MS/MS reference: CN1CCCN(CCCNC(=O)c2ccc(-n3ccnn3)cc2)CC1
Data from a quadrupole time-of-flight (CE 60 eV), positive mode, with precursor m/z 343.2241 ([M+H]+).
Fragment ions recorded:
- High (>30%): 144.045 116.050
- Mid (5-30%): 104.026 89.039
- Low (<5%): 75.023
